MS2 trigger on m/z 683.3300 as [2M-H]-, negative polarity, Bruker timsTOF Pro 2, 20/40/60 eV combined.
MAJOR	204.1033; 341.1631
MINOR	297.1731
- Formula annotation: C18H22N4O3
- Interpreted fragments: 341.1631 C18H21N4O3-; 204.1033 C12H14NO2-
- What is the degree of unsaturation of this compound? 10
- Predicted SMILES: Cc1n[nH]cc1CNC(=O)N1CCC(c2ccccc2C(=O)O)CC1
